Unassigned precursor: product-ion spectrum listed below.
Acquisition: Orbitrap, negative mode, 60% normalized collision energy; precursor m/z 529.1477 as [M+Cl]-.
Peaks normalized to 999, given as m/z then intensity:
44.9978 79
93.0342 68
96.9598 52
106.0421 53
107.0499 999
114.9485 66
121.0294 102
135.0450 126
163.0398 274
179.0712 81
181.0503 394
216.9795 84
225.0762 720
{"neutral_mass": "494.1788", "precursor_ion": "C24H30ClO11-", "fragments": "225.0762 C11H13O5-; 181.0503 C9H9O4-; 179.0712 C10H11O3-; 163.0398 C9H7O3-; 135.0450 C8H7O2-; 121.0294 C7H5O2-; 107.0499 C7H7O-; 44.9978 CHO2-", "formula": "C24H30O11", "rdbe": "10", "class": "Organic oxygen compounds > Organooxygen compounds > Carbohydrates and carbohydrate conjugates", "groups": "ester; phenol; alcohol; glycoside; benzene ring", "smiles": "CC(O)C(O)(Cc1ccc(O)cc1)C(=O)OCc1ccc(OC2OC(CO)C(O)C(O)C2O)cc1"}
